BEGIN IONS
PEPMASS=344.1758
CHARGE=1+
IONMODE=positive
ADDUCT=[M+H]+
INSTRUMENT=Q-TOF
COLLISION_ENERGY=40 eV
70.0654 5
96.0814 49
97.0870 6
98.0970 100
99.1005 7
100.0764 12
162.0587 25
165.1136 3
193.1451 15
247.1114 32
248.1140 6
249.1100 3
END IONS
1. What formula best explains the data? C14H25N5O3S
2. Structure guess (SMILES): CCn1ncnc1CN1CCCC(S(=O)(=O)N2CCOCC2)C1
